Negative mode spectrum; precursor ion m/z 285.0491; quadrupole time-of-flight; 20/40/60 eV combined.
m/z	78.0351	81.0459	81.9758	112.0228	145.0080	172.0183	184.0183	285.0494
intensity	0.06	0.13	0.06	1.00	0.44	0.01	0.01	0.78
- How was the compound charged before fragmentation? [M-H]-
- Mass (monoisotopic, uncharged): 286.0558
- What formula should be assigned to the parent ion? C10H13N4O2S2-
- Peak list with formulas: 145.0080 C4H5N2O2S-, 112.0228 C5H6NS-, 81.0459 C4H5N2-
- Give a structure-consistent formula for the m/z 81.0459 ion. C4H5N2-
- Name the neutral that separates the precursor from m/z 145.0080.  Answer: C6H8N2S
- MolecularFormula: C10H14N4O2S2
- Compute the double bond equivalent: 6
- Functional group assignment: sulfonamide, pyrazole, thiazole
- What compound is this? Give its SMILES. c1(CNS(=O)(=O)c2cnn(C)c2)nc(C)c(C)s1
